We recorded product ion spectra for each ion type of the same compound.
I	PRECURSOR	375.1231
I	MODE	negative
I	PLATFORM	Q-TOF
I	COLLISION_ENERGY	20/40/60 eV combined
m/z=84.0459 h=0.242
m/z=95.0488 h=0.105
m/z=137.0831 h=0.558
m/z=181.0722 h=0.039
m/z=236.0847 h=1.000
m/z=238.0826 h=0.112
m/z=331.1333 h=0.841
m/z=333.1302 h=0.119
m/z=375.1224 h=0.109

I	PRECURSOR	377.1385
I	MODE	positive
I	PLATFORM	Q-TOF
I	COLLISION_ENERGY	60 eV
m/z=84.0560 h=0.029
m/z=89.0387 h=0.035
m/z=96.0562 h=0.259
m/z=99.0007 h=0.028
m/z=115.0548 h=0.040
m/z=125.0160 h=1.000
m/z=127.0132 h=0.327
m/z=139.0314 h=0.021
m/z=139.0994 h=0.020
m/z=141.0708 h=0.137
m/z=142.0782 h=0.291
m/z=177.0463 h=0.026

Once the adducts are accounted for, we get 376.1304 from 375.1231 as [M-H]-, 376.1312 from 377.1385 as [M+H]+.
Deduce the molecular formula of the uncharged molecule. C18H21ClN4O3
Can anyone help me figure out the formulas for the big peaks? from the [M-H]- precursor, 331.1333 C17H20ClN4O-, 236.0847 C13H15ClNO-, 137.0831 C6H9N4-, 95.0488 C6H7O-, 84.0459 C4H6NO-
Output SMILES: Cc1nnc2n1CC(C(=O)O)N(C(=O)CC(C)Cc1ccc(Cl)cc1)C2
